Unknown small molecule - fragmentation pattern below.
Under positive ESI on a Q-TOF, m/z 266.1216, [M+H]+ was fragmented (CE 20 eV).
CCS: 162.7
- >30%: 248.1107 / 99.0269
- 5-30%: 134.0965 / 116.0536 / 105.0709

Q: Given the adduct [M+H]+, what is the neutral mass? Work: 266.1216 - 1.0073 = 265.1143 Da.
11 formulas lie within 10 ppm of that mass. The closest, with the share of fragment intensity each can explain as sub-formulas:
C14H19NO2S +2.5 ppm, 100%
C6H15F4N5O2 -7.0 ppm, 97%
C7H16FN7OS +8.4 ppm, 100%
Coverage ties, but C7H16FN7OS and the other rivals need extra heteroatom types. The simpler C14H19NO2S is right (+2.5 ppm; RDBE 6).
Annotated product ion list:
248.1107 C14H18NOS+, loss of water (H2O)
134.0965 C9H12N+, loss of C5H8O2S
116.0536 C5H10NS+, loss of C9H10O2
105.0709 C8H9+, loss of C6H11NO2S
99.0269 C5H7S+, loss of C9H13NO2
Substructures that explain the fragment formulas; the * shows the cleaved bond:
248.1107 *C1(CNC(=O)Cc2ccc(C)cc2)CCSC1
116.0536 *NCC1(*)CCSC1
105.0709 *Cc1ccc(C)cc1
99.0269 *CC1(*)CCSC1
Verdict: Cc1ccc(CC(=O)NCC2(O)CCSC2)cc1 (formula C14H19NO2S).
